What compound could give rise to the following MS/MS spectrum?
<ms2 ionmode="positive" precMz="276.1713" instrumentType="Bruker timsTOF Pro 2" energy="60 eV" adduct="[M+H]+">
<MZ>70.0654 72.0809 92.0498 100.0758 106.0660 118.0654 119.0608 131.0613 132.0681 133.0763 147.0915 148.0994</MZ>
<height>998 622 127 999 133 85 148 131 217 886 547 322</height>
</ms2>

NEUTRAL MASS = 275.1634
PRECURSOR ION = C15H22N3O2+
FRAGMENTS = 148.0994 C9H12N2+, 147.0915 C9H11N2+, 133.0763 C8H9N2+, 132.0681 C8H8N2+, 119.0608 C7H7N2+, 100.0758 C5H10NO+, 72.0809 C4H10N+, 70.0654 C4H8N+
DIAGNOSTIC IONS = 100.0758 = methylene-morpholinium
FORMULA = C15H21N3O2
RDBE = 7
GROUPS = amide, tertiary amine, aniline nitrogen, benzene ring, morpholine
SMILES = CN1CCOC(C(=O)N2CCN(C)c3ccccc32)C1
